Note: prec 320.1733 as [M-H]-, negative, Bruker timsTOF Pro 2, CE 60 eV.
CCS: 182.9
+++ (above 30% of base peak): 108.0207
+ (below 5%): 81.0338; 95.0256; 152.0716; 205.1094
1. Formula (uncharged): C15H23N5O3
2. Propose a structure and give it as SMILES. CC(=O)N1CCCCC1C(=O)Nc1cnn(CC(=O)N(C)C)c1
